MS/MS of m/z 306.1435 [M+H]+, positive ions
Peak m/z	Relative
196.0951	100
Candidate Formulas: C16H20FN3S (+0.1 ppm), C15H22ClF2NO (+1.4 ppm), C13H18F3N3O2 (+3.6 ppm), C8H16F5N7 (-8.2 ppm), C10H19N5O6 (+8.8 ppm); 26 CHNOPSFCl formulas within 10 ppm
Formula: C13H18F3N3O2
Fragments: 196.0951 C8H13F3NO+
Smiles: OC1(C(F)(F)F)CCCN(Cc2nc(C3CC3)no2)CC1
Instrument: Bruker timsTOF Pro 2
Collision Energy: 20/40/60 eV combined
Ccs: 167.2
